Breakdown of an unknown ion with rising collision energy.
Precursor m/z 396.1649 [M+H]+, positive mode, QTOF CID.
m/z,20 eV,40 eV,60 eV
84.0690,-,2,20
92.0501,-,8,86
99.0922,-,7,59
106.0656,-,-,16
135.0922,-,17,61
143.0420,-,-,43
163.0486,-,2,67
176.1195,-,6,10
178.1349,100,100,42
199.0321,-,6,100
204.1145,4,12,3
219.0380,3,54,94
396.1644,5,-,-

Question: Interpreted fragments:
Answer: 219.0380 C8H6F3N2O2+, 199.0321 C8H5F2N2O2+, 163.0486 C6H6F3N2+, 143.0420 C6H5F2N2+, 135.0922 C8H11N2+, 106.0656 C7H8N+, 99.0922 C5H11N2+, 84.0690 C4H8N2+
Question: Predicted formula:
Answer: C18H20F3N5O2
Question: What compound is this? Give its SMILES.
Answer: O=C(Nc1cccn(CC(F)(F)F)c1=O)N1CCN(Cc2ccccn2)CC1
